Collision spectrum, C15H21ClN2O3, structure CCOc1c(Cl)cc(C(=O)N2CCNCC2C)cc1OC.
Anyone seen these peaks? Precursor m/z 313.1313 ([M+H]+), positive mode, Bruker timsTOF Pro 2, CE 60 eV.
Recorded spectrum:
141.9824 ... 100
129.0110 ... 90
185.0009 ... 67
157.0060 ... 67
85.9922 ... 59
113.9874 ... 50
79.0184 ... 35
99.0003 ... 34
94.0419 ... 27
111.0003 ... 21
88.9793 ... 15
169.9775 ... 11
